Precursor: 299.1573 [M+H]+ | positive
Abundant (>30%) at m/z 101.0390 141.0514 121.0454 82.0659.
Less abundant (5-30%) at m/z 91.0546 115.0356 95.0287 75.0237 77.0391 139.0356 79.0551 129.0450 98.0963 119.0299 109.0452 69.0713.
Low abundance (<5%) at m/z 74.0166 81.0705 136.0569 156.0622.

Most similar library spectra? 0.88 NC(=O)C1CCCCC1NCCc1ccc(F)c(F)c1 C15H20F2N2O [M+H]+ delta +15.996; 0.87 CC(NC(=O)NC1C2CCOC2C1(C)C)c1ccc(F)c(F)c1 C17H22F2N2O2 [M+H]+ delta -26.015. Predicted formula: C15H20F2N2O2. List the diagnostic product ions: 109.0452 = fluorobenzyl; 91.0546 = benzyl/tropylium; 77.0391 = phenyl. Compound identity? N-[2-(3,4-difluorophenyl)ethyl]-4-hydroxy-4-methylpiperidine-1-carboxamide. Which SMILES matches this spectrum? CC1(O)CCN(C(=O)NCCc2ccc(F)c(F)c2)CC1. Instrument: Bruker timsTOF Pro 2. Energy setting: 60 eV. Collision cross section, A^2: 166.4.
